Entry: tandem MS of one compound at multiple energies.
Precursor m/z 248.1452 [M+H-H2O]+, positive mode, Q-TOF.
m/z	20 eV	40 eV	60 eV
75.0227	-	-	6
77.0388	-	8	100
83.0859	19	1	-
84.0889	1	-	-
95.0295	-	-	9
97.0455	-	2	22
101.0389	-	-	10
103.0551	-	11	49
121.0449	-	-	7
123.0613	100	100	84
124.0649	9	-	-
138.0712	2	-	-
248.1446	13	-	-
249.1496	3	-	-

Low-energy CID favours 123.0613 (C8H8F+), whereas high-energy CID favours 77.0388 (C6H5+).
{"formula": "C15H20FNO2", "smiles": "Cc1cc(CNC(=O)CC(C)(O)C2CC2)ccc1F"}
